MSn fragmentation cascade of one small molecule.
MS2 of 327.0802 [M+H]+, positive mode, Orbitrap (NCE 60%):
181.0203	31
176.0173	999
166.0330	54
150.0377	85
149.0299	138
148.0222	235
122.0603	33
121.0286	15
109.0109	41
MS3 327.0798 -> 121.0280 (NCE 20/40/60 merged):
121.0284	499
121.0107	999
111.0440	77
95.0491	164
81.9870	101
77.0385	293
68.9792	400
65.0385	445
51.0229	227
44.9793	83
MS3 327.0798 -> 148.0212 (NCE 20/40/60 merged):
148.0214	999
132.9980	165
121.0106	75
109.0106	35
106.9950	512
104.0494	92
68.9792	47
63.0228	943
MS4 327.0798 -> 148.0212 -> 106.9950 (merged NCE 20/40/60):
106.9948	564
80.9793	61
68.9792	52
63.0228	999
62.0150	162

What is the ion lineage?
C17H15N2O3S+ -(C10H10N2OS)-> C7H5O2+
C17H15N2O3S+ -(C9H9NO3)-> C8H6NS+ -(C2H3N)-> C6H3S+
Neutral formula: C17H14N2O3S. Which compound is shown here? 4-[[(2-methyl-1,3-benzothiazol-6-yl)-oxomethyl]amino]benzoic acid methyl ester. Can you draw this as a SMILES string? COC(=O)c1ccc(NC(=O)c2ccc3nc(C)sc3c2)cc1.
